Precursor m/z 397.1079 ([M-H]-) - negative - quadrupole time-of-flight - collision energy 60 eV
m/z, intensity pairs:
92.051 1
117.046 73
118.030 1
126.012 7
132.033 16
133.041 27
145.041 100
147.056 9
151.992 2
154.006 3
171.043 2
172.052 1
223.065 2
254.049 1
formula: C20H19ClN4O3
groups: amide, benzene ring, pyrrolidine, imidazole, aryl chloride
smiles: O=C(Cn1c(=O)[nH]c2ccccc21)Nc1ccc(Cl)cc1C(=O)N1CCCC1
